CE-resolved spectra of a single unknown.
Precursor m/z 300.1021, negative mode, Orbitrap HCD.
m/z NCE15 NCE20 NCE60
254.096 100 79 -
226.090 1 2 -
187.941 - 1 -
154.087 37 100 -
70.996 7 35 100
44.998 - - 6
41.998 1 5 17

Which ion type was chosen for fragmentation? [M+HCOO]-
Peak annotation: 254.096 C11H16N3O2S-; 154.087 C8H12NO2-; 41.998 CNO-
Elemental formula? C11H17N3O2S
Predicted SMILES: Cc1nnsc1C(=O)NCC1(O)CCCCC1
